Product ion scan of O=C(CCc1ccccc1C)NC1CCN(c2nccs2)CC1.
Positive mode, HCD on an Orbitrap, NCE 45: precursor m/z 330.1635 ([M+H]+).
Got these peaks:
mz,intensity,formula
105.0695,53,C8H9+
113.0164,75,C4H5N2S+
119.0852,45,C9H11+
139.0322,6,C6H7N2S+
167.0635,100,C8H11N2S+
181.0644,4,
184.0901,33,C8H14N3S+
330.1632,4,C18H24N3OS+
